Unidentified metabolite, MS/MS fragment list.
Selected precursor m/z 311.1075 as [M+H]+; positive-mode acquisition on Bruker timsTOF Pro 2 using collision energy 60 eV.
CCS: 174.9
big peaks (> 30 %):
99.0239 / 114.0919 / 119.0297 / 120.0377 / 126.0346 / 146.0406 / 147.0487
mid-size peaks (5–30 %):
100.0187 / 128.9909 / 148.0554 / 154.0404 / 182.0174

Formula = C14H16ClFN4O
Smiles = OCC1CCCN1Cc1cn(-c2ccc(F)c(Cl)c2)nn1
Name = [(2S)-1-{[1-(3-chloro-4-fluorophenyl)-1H-1,2,3-triazol-4-yl]methyl}pyrrolidin-2-yl]methanol
